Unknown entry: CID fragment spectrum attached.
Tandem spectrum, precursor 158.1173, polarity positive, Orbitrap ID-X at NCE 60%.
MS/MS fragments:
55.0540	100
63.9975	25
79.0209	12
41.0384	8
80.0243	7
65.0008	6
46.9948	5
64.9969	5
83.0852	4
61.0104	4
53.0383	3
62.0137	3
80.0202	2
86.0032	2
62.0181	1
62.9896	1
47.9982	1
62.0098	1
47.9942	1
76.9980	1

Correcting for [M+H]+, the parent compound comes out at 158.1173 - 1.0073 = 157.1100 Da.
A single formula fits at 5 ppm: C8H15NO2 (-1.6 ppm; RDBE 2).
My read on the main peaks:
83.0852 C6H11+, loss of glycine (C2H5NO2)
55.0540 C4H7+, loss of C4H9NO2
41.0384 C3H5+, loss of C5H11NO2
Fragments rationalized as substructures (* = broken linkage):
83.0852 *C1CCCCC1
The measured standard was N-cyclohexylglycine (C8H15NO2), SMILES O=C(O)CNC1CCCCC1.
